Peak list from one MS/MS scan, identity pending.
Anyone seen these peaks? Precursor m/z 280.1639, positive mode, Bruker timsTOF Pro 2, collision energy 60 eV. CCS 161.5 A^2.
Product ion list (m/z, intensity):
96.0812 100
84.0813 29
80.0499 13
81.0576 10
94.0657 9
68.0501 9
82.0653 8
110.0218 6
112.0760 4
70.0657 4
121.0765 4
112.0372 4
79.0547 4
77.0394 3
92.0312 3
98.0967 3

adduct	[M+H]+
precursor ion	C12H21F3N3O+
formula	C12H20F3N3O
rdbe	3
groups	amide; secondary amine; tertiary amine; piperidine; trifluoromethyl
name	N-cyclopropyl-2-{3-[(2,2,2-trifluoroethyl)amino]piperidin-1-yl}acetamide
smiles	O=C(CN1CCCC(NCC(F)(F)F)C1)NC1CC1
